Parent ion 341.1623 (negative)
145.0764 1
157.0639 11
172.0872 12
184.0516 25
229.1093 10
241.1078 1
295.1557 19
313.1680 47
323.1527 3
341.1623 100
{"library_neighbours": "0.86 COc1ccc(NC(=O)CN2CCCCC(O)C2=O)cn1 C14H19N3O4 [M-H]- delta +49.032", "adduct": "[M-H]-", "formula": "C18H22N4O3", "fragments": "313.1680 C17H21N4O2-; 295.1557 C17H19N4O-; 229.1093 C12H13N4O-; 184.0516 C10H6N3O-; 172.0872 C10H10N3-", "smiles": "Cn1ncc(NC(=O)CN2CCCCC(O)C2=O)c1-c1ccccc1", "instrument": "Bruker timsTOF Pro 2", "collision_energy": "stepped 20/40/60 eV", "ccs": "184.1"}
